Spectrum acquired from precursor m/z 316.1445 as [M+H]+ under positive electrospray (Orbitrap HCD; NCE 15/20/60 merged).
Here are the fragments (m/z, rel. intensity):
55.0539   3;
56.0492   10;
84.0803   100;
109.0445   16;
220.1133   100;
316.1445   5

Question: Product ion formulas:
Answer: 220.1133 C13H15FNO+, 109.0445 C7H6F+, 84.0803 C5H10N+
Question: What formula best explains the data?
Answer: C17H18FN3O2
Question: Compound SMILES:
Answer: O=C(Cc1ccc(F)cc1)N1CCCC(Oc2cnccn2)C1
